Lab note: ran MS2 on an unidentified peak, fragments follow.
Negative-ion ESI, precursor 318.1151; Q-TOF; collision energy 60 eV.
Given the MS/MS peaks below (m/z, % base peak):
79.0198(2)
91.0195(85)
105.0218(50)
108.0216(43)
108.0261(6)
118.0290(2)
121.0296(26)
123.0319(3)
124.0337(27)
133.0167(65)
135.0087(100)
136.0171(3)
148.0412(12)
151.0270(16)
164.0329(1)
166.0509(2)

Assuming [M-H]-, what neutral mass results? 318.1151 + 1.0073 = 319.1224 Da.
Formula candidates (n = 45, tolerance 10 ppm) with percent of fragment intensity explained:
C17H18FNO4 +1.2 ppm, 100%
C14H19F2NO5 -2.4 ppm, 100%
C17H21NO3S -5.8 ppm, 100%
Fragment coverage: C17H18FNO4 equals C14H19F2NO5. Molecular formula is C17H18FNO4 (+1.2 ppm, RDBE 9).
The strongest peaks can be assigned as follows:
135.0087 C7H3O3-, loss of C10H14FNO
133.0167 C7H3NO2-, loss of C10H14FO2
124.0337 C7H5FO-, loss of C10H12NO3
121.0296 C7H5O2-, loss of C10H12FNO2
108.0216 C6H4O2-, loss of C11H13FNO2
105.0218 C6H3NO-, loss of C11H14FO3
91.0195 C6H3O-, loss of C11H14FNO3
Identity: N-[2-(3-fluoro-4-methoxyphenyl)ethyl]-2-hydroxy-4-methoxybenzamide, C17H18FNO4, structure COc1ccc(C(=O)NCCc2ccc(OC)c(F)c2)c(O)c1.
